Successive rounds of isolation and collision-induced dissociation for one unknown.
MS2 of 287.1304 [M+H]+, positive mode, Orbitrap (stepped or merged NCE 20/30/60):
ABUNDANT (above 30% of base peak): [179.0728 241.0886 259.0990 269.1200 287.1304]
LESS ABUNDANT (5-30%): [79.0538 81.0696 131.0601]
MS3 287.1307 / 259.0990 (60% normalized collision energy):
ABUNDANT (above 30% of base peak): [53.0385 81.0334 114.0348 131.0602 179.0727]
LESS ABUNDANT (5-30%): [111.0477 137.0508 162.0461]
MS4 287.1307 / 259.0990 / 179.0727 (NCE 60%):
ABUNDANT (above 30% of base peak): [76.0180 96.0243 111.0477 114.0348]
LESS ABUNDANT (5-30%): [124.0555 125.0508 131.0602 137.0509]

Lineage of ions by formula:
C15H16FN4O+, minus C2H4 gives C13H12FN4O+, minus C5H4O gives C8H8FN4+
Q: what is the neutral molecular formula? C15H15FN4O. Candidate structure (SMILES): O=C(Nc1ccn(-c2ncccc2F)n1)C1CC12CCC2. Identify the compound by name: N-[1-(3-fluoropyridin-2-yl)-1H-pyrazol-3-yl]spiro[2.3]hexane-1-carboxamide.
